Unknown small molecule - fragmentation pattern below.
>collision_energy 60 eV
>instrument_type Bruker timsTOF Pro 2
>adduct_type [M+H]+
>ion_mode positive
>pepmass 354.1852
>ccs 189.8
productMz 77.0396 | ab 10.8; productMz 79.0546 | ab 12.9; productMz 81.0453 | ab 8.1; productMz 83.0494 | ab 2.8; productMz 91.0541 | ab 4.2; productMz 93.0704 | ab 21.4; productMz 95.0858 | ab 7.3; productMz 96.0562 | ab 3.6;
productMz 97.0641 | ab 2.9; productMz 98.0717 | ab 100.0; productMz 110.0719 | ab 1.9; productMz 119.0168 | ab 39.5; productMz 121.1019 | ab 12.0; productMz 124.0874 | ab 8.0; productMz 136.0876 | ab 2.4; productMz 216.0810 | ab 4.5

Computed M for [M+H]+: 354.1852 - 1.0073 = 353.1779
Elemental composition C17H27N3O3S (+1.7 ppm, RDBE 6), picked from 43 formulas within 10 ppm.
Candidate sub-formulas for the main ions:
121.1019 C9H13+, loss of C8H15N3O3S
119.0168 C4H7O2S+, loss of C13H21N3O
98.0717 C4H8N3+, loss of C13H20O3S
93.0704 C7H9+, loss of C10H19N3O3S
79.0546 C6H7+, loss of C11H21N3O3S
Substructures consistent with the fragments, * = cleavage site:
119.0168 *C1CCS(=O)(=O)C1
98.0717 *Nc1cc(C)nn1*
The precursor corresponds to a C17H27N3O3S species with structure Cc1cc(NC(=O)CCC2CCCCC2)n(C2CCS(=O)(=O)C2)n1.
